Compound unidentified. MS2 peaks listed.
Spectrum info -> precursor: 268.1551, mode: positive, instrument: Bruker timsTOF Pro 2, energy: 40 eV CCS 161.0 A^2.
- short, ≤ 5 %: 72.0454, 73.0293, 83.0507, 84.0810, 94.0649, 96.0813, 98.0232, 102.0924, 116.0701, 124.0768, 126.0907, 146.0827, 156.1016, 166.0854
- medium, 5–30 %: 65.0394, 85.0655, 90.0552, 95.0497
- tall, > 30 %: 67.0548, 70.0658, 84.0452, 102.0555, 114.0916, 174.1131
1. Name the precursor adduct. [M+H]+
2. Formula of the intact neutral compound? C14H21NO4
3. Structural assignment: O=C(O)CCN(C(=O)C1CC=CC1)C1CCOCC1
